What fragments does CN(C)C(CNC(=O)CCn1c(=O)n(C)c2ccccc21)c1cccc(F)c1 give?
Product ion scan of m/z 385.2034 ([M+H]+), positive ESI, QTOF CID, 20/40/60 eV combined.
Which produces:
strong (>30%): 161.0714 138.0719 340.1462 192.0823 385.2039
medium (5-30%): 203.0821 133.0764 149.0715
weak (<5%): 118.0654 92.0499 121.0450 174.0715
Collision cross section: 187.1
